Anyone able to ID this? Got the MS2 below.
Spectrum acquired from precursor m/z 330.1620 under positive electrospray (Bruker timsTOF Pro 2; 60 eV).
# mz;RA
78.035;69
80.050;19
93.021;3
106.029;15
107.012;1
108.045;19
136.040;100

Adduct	[M+H]+
Formula	C18H20FN3O2
Smiles	COc1ncccc1C(=O)N1CCC(Nc2ccc(F)cc2)CC1
